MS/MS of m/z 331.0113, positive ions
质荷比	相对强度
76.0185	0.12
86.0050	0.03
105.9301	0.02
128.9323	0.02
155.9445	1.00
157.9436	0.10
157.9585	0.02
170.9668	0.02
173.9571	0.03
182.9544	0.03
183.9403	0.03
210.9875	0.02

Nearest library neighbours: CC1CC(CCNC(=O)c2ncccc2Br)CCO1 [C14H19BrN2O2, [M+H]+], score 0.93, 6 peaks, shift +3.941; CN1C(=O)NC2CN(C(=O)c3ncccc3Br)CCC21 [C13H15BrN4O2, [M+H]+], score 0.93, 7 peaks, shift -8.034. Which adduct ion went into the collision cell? [M+H]+. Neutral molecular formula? C12H15BrN2O2S. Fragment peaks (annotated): 183.9403 C6H3BrNO+, 155.9445 C5H3BrN+, 76.0185 C5H2N+. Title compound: 4-(3-bromopyridine-2-carbonyl)-6-methyl-1lambda4,4-thiazepan-1-one. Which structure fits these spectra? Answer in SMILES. CC1CN(C(=O)c2ncccc2Br)CCS(=O)C1. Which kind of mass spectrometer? Bruker timsTOF Pro 2. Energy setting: 60 eV. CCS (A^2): 158.1.
